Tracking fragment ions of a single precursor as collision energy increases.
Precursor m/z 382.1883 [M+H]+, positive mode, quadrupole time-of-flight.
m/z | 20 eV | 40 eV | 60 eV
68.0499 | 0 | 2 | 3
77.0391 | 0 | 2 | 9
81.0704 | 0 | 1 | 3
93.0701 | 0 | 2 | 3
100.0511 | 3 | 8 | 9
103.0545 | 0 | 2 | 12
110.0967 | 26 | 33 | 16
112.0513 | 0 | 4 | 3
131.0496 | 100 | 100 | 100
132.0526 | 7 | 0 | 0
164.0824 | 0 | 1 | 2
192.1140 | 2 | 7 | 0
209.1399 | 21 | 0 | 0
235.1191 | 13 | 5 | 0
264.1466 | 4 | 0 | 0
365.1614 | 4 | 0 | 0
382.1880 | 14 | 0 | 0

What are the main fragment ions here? 235.1191 C11H15N4O2+; 209.1399 C10H17N4O+; 131.0496 C9H7O+; 110.0967 C7H12N+; 103.0545 C8H7+. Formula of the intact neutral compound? C20H23N5O3. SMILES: n1[nH]c(=O)n(C)c1C1C(C2CC2)CCN1C(=O)NCc1cc2ccccc2o1.
